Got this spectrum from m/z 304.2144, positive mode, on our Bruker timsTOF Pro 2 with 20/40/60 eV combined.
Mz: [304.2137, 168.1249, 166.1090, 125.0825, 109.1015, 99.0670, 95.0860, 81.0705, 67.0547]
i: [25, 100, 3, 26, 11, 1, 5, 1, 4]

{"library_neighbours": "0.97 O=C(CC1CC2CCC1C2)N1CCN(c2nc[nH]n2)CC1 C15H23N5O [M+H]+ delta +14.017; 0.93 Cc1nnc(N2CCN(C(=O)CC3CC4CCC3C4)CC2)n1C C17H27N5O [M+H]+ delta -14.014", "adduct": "[M+H]+", "formula": "C16H25N5O", "fragments": "168.1249 C7H14N5+; 125.0825 C5H9N4+; 109.1015 C8H13+; 95.0860 C7H11+; 67.0547 C5H7+", "smiles": "C1CN(C(=O)CC2CC3CCC2C3)CCN1c1nc(C)n[nH]1"}
